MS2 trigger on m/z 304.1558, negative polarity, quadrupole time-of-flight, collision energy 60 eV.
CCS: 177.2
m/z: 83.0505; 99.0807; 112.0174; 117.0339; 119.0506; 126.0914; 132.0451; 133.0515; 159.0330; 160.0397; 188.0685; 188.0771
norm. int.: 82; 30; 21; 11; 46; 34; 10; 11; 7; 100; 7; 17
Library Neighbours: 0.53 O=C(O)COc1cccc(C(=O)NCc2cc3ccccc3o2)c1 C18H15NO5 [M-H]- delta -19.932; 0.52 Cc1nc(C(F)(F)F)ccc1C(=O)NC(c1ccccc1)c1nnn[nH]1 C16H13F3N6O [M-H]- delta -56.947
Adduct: [M-H]-
Candidate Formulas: C17H23NO4 (+1.2 ppm), C18H19N5 (-3.2 ppm), C11H24N5O3P (+4.6 ppm), C7H22ClF2N9 (-7.9 ppm), C15H22F3NO2 (+9.2 ppm); 18 CHNOPSFCl formulas within 10 ppm
Formula: C17H23NO4
Fragments: 126.0914 C7H12NO-, 119.0506 C8H7O-, 117.0339 C8H5O-, 83.0505 C5H7O-
Smiles: COc1ccc(C2CCN(C(=O)CC(C)(C)C(=O)O)C2)cc1
